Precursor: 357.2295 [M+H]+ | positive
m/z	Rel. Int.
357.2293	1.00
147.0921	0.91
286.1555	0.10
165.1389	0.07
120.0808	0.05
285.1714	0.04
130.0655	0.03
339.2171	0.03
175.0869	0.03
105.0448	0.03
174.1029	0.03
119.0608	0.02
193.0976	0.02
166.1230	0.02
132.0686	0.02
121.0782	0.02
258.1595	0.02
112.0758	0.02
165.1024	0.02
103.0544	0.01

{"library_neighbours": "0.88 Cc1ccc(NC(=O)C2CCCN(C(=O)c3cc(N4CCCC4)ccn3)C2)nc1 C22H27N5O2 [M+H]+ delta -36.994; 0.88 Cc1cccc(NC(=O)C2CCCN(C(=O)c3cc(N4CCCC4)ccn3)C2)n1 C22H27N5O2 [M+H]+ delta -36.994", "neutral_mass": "356.2212", "formula": "C20H28N4O2", "fragments": "286.1555 C16H20N3O2+; 165.1389 C10H17N2+; 147.0921 C9H11N2+", "smiles": "O=C(NCC1CC1)C1CCCN(C(=O)c2cc(N3CCCC3)ccn2)C1", "instrument": "Bruker timsTOF Pro 2", "collision_energy": "20/40/60 eV combined", "ccs": "194.7"}
